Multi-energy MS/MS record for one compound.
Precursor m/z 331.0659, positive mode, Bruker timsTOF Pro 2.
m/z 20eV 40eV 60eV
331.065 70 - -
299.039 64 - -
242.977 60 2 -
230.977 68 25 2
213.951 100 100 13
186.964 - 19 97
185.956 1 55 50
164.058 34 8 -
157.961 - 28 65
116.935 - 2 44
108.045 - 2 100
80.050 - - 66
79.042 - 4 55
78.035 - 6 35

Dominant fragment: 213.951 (C7H5BrNO2+) at low energy, 108.045 (C6H6NO+) at high energy.
Q: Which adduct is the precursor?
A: [M+H]+
Q: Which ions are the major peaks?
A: 299.039 C12H16BrN2O2+, 242.977 C8H8BrN2O2+, 230.977 C7H8BrN2O2+, 213.951 C7H5BrNO2+, 186.964 C6H6BrNO+, 185.956 C6H5BrNO+, 164.058 C8H8N2O2+, 157.961 C5H5BrN+
Q: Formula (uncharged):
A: C13H19BrN2O3
Q: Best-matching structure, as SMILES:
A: N(CC(OC)C(C)C)C(=O)c1cc(=O)n(C)cc1Br
